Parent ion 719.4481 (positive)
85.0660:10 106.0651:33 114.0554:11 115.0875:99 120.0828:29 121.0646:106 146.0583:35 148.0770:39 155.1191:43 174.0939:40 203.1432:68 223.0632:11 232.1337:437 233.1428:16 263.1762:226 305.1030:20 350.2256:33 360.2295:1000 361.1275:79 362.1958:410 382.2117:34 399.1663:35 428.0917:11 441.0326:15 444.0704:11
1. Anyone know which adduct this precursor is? [2M+H]+
2. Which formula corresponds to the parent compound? C20H29N3O3
3. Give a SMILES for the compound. C(=O)(NCC1(c2ccc(OC)cc2)CCCCC1)NC1CC(=O)N(C)C1
4. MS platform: Bruker timsTOF Pro 2
5. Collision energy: stepped 20/40/60 eV
6. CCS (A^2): 256.9
